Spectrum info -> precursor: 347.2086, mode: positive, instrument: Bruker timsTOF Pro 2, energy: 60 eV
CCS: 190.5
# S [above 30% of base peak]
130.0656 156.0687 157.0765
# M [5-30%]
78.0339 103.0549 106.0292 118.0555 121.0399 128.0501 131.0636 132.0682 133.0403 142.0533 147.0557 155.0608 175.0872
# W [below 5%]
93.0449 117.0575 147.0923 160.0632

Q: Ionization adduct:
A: [M+H]+
Q: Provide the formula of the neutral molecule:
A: C18H26N4O3
Q: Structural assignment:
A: CCOC(=O)N1CCC(NC(=O)c2cccnc2N2CCCC2)CC1
